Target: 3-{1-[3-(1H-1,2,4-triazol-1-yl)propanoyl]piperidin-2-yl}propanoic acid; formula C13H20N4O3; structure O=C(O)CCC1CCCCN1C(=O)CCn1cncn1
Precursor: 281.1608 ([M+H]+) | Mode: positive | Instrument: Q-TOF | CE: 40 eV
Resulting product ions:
m/z 81.070 : 55; 85.028 : 14; 95.086 : 67; 123.081 : 48; 138.092 : 34; 140.108 : 100; 141.092 : 18; 212.128 : 60
Collision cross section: 159.5
